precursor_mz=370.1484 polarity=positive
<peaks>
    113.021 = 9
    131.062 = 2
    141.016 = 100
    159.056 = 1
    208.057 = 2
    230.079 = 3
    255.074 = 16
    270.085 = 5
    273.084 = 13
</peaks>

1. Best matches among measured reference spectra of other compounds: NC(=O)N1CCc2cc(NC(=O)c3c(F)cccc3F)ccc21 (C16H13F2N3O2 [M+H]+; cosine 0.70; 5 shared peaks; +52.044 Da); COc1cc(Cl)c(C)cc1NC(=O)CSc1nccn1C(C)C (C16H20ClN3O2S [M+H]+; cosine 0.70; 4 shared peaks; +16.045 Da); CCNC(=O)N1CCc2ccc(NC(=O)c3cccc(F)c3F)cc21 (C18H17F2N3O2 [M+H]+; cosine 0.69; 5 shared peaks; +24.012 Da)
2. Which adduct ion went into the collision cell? [M+H]+
3. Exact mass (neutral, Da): 369.1401
4. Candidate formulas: C19H17F2N5O (+2.7 ppm), C21H23NO3S (+3.4 ppm), C22H16FN5 (+5.8 ppm), C12H23N3O10 (+7.5 ppm); 79 CHNOPSFCl formulas within 10 ppm
5. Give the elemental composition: C19H17F2N5O
6. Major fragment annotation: 230.079 C14H10F2N+, 141.016 C7H3F2O+, 113.021 C6H3F2+
7. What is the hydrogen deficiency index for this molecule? 13
8. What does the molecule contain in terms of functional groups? amide, benzene ring, aryl fluoride
9. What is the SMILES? Cc1cccc(-c2nnnn2C2CC2C)c1NC(=O)c1cc(F)ccc1F
10. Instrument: Bruker timsTOF Pro 2
11. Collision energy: 40 eV
12. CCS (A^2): 182.8
